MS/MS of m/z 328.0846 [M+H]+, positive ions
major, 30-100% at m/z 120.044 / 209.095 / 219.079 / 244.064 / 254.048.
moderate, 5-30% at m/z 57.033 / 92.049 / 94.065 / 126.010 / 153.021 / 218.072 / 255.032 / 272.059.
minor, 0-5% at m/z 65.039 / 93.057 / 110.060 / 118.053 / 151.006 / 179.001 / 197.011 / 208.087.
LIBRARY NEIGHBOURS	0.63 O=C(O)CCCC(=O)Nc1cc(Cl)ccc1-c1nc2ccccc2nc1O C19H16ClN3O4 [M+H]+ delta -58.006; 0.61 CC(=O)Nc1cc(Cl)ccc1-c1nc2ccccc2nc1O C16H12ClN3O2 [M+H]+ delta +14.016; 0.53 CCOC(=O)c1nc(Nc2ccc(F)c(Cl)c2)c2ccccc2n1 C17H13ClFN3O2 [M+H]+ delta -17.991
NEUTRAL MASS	327.0775
CANDIDATE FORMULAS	C9H15ClF5N3O2 (+0.1 ppm), C17H14ClN3O2 (-0.4 ppm), C14H18Cl2F3N (+1.5 ppm), C11H14F4N3O2P (+4.1 ppm); 32 CHNOPSFCl formulas within 5 ppm
FORMULA	C17H14ClN3O2
FRAGMENTS	254.048 C14H9ClN3+, 244.064 C13H11ClN3+, 120.044 C7H6NO+
GROUPS	amide; benzene ring; aryl chloride
SMILES	CCC(=O)Nc1ccccc1-c1nc2cc(Cl)ccc2[nH]c1=O
INSTRUMENT	Orbitrap ID-X
COLLISION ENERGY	NCE 60%
